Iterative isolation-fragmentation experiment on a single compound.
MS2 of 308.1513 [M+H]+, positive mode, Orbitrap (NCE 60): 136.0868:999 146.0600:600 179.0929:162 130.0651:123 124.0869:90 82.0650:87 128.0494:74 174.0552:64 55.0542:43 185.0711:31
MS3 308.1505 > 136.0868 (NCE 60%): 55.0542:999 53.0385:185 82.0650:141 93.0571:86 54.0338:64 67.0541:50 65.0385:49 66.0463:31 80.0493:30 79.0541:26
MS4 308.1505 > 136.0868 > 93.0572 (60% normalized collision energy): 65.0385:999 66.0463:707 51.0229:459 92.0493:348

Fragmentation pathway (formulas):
C17H18N5O+ -(C10H8N2O)-> C7H10N3+ -(CH3N2)-> C6H7N+
Write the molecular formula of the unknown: C17H17N5O
Top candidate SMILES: O=C(NCc1nnc2n1CCCC2)c1ccc2ccccc2n1
